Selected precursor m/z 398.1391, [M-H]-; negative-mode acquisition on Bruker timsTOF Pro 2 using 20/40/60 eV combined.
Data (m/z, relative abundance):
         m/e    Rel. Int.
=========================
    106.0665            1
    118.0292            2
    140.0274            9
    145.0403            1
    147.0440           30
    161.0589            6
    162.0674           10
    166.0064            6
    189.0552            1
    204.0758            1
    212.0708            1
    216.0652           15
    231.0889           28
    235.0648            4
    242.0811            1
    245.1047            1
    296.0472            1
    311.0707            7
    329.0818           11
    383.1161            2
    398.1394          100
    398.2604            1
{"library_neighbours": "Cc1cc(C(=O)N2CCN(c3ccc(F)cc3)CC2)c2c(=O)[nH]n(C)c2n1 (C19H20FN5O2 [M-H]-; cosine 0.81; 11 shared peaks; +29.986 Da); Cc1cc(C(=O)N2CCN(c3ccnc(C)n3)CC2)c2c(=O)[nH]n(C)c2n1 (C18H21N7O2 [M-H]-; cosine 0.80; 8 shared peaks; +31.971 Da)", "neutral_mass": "399.1462", "formula": "C20H22ClN5O2", "smiles": "c1(N2CCN(C(=O)c3cc(C)nc4c3c(=O)[nH]n4C)CC2)cc(Cl)ccc1C"}
